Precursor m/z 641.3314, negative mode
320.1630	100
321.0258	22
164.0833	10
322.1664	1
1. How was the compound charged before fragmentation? [2M-H]-
2. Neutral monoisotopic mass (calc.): 321.1689
3. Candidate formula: C16H23N3O4
4. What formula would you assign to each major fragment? 320.1630 C16H22N3O4-, 164.0833 C8H10N3O-
5. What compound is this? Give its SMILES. Cn1nc(C(=O)NCC(C(=O)O)C2CCOCC2)cc1C1CC1
6. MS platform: Bruker timsTOF Pro 2
7. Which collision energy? 20/40/60 eV combined
8. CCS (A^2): 247.0
